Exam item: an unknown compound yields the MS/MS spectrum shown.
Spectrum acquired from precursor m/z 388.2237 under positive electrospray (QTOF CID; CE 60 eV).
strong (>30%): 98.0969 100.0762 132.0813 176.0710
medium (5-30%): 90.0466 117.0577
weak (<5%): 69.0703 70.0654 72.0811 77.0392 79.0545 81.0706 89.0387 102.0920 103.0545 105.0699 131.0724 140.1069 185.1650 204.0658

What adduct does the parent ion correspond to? [M+H]+
Neutral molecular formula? C21H29N3O4
Moieties: amide; tertiary amine; carbamate; benzene ring; piperidine; morpholine
Output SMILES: O=C(Cc1ccc(N2CCOC2=O)cc1)N1CCCC(CN2CCOCC2)C1
